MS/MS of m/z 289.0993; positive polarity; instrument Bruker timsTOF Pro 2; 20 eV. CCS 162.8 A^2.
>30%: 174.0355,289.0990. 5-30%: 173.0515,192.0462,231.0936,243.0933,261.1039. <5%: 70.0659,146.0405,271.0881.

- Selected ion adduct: [M+H]+
- What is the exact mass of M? 288.0910
- PRECURSOR_FORMULA: C15H14FN2O3+
- Fragment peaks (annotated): 261.1039 C14H14FN2O2+, 243.0933 C14H12FN2O+, 231.0936 C13H12FN2O+, 174.0355 C10H5FNO+, 173.0515 C10H6FN2+, 70.0659 C4H8N+
- Assign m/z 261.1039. C14H14FN2O2+
- Neutral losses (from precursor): CO (carbon monoxide) to 261.1039; CH2O2 (formic acid (or H2O + CO)) to 243.0933
- Top-ranked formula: C15H13FN2O3
- Total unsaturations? 10
- What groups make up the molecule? lactone, amide, benzene ring, pyridine, aryl fluoride
- In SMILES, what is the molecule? CC1(NC(=O)c2cc(F)cc3cccnc23)CCOC1=O
